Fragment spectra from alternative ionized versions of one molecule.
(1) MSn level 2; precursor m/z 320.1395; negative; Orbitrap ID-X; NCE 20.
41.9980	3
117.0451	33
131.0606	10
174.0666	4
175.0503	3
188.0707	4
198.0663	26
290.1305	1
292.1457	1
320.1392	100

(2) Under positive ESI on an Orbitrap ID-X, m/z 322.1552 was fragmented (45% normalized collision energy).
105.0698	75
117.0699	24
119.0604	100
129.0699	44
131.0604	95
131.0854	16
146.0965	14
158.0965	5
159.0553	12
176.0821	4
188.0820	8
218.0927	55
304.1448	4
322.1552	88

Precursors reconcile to 321.1468 from 320.1395 as [M-H]-, 321.1479 from 322.1552 as [M+H]+.
Molecular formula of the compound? C19H19N3O2. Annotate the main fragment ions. from the [M+H]+ precursor, 218.0927 C11H12N3O2+; 131.0604 C8H7N2+; 129.0699 C10H9+; 119.0604 C7H7N2+; 105.0698 C8H9+. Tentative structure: C(NC(=O)Cn1cnc2ccccc21)C1Cc2ccccc2CO1.
